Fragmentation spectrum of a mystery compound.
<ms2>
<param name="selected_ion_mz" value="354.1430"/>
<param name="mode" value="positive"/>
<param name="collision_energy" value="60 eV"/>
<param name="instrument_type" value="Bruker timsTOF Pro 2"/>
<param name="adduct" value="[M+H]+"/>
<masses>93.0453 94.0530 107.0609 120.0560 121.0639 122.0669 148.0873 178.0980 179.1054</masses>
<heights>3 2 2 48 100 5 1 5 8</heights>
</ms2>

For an [M+H]+ ion, the uncharged species has mass 354.1430 - 1.0073 = 353.1357 Da.
Mass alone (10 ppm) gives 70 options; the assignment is C17H18F3N3O2, error +1.7 ppm, RDBE 9.
What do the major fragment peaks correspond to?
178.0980 C9H12N3O+, loss of C8H7F3O
120.0560 C6H6N3+, loss of C11H13F3O2
93.0453 C5H5N2+, loss of C12H14F3NO2
Substructure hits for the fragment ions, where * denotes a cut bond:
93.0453 *c1cc(C)nn1C
Annotation: n1(C)nc(C)cc1C(=O)N1CC(O)CC1c1cccc(C(F)(F)F)c1, C17H18F3N3O2
